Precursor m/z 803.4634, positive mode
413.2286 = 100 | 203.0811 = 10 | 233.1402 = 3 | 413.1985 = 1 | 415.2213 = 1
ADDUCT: [2M+Na]+
FORMULA: C19H30N6O3
FRAGMENTS: 233.1402 C12H17N4O+; 203.0811 C11H11N2O2+
GROUPS: lactam, tertiary amine, urea, piperidine, morpholine, pyrazole
SMILES: CN1CCOC(CNC(=O)NC2CC3CCCCN3C2=O)C1c1cnn(C)c1
INSTRUMENT: Bruker timsTOF Pro 2
COLLISION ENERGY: stepped 20/40/60 eV
CCS: 281.9
